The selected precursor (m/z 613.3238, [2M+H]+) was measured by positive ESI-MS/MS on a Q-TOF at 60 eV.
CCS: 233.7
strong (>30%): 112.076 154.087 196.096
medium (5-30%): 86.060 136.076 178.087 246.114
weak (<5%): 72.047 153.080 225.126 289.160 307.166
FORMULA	C16H22N2O4
PRECURSOR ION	C32H45N4O8+
SMILES	O=C1CCCCC(CC(=O)N2CCOC(c3ccco3)C2)N1
